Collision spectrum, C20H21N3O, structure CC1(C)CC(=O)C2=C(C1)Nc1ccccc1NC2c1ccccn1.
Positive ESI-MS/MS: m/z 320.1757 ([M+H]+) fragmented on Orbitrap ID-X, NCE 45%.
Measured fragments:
80.0494; I=0.962 C5H6N+ | 83.0490; I=0.182 C5H7O+ | 107.0603; I=0.043 C6H7N2+ | 108.0681; I=0.077 C6H8N2+ | 133.0760; I=0.128 C8H9N2+ | 157.0761; I=0.027 C10H9N2+ | 165.0699; I=0.027 C13H9+ | 173.1077; I=0.033 C11H13N2+ | 185.0710; I=0.112 C11H9N2O+ | 188.1070; I=0.097 | 214.1229; I=0.037 C14H16NO+ | 219.0922; I=0.024 C15H11N2+ | 221.1075; I=0.035 C15H13N2+ | 238.1342; I=0.028 C15H16N3+ | 241.1338; I=1.000 C15H17N2O+ | 246.1028; I=0.022 C16H12N3+ | 291.1493; I=0.038 C19H19N2O+ | 302.1654; I=0.103 C20H20N3+ | 303.1495; I=0.097 C20H19N2O+ | 320.1760; I=0.480 C20H22N3O+
